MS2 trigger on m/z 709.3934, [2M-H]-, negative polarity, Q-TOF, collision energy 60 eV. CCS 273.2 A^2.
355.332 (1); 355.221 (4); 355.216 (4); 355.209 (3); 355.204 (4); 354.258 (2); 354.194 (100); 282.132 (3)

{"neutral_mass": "355.2008", "formula": "C19H25N5O2"}
